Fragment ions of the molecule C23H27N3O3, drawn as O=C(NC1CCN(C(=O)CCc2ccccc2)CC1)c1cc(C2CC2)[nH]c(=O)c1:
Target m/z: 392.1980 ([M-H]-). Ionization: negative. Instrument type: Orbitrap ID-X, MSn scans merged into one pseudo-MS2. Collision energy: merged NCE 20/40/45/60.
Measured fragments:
41.9983 (11), 66.0349 (27), 94.0299 (5), 106.0662 (12), 132.0453 (3), 134.0611 (100), 260.1403 (51), 392.1982 (26)
